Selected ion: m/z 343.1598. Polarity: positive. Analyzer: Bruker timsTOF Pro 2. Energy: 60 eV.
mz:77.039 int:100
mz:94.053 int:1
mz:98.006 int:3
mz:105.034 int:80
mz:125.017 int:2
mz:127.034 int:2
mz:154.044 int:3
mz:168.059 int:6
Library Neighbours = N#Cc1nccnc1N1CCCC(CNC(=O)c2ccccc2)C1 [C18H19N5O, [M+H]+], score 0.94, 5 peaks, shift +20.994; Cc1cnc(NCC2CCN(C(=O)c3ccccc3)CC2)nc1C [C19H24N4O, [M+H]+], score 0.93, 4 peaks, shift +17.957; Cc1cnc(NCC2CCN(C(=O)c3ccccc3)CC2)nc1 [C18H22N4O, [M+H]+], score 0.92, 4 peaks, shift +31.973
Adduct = [M+H]+
Formula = C18H22N4OS
Fragments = 168.059 C7H10N3S+; 154.044 C6H8N3S+; 105.034 C7H5O+; 77.039 C6H5+
Diagnostic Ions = 105.034 = benzoyl; 77.039 = phenyl
Smiles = CSc1cncc(N2CCCC(CNC(=O)c3ccccc3)C2)n1
